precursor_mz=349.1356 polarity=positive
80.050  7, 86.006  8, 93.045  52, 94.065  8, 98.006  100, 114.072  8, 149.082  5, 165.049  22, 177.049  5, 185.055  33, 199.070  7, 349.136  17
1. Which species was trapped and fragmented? [M+H]+
2. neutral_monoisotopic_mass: 348.1281
3. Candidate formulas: C14H17FN8S (+0.7 ppm), C10H20ClF3N6O2 (-1.5 ppm), C11H15F3N8O2 (+3.8 ppm), C11H27Cl2N4O2P (+9.9 ppm); 86 CHNOPSFCl formulas within 10 ppm
4. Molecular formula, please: C14H17FN8S
5. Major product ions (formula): 185.055 C8H10FN2S+, 165.049 C8H9N2S+, 98.006 C4H4NS+
6. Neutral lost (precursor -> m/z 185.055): C6H8N6
7. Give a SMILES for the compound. c1(N(C)CC2CC(F)CN2Cc2nccs2)ccc2nnnn2n1
8. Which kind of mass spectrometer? Bruker timsTOF Pro 2
9. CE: 20/40/60 eV combined
10. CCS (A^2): 170.5
